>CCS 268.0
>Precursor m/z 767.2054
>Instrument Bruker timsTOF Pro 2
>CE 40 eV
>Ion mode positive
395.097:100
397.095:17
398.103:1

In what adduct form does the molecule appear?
[2M+Na]+
MolecularFormula:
C18H20N4OS2
